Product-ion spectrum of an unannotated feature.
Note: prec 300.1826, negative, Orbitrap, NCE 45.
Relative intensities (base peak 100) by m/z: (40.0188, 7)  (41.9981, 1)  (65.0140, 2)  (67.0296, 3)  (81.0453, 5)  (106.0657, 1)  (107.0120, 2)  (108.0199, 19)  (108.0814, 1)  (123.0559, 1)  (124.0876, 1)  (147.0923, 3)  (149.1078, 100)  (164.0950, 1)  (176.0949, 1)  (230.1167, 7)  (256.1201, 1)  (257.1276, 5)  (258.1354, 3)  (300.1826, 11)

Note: [M-H]- assumed; M = 300.1826 + 1.0073 = 301.1899 Da.
5 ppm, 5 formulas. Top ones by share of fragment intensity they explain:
C16H31NS2 +0.3 ppm, 16%
C16H23N5O -1.3 ppm, 100%
C8H25ClFN9 -2.2 ppm, 74%
m/z 107.0120 -> C4HN3O- (from C16H23N5O); no match within C8H25ClFN9.
Top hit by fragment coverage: C16H23N5O [-1.3 ppm, RDBE 8]
Diagnostic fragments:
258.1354 C13H16N5O-, loss of propene (C3H6)
257.1276 C13H15N5O-, loss of C3H7
230.1167 C12H14N4O-, loss of C4H8N
149.1078 C9H13N2-, loss of C7H9N3O
147.0923 C9H11N2-, loss of C7H11N3O
108.0199 C4H2N3O-, loss of C12H20N2
81.0453 C4H5N2-, loss of C12H17N3O
67.0296 C3H3N2-, loss of C13H19N3O
Spectrum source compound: CC(C)n1cc(NC(=O)c2cc(C3CCCCC3)[nH]n2)cn1, C16H23N5O.
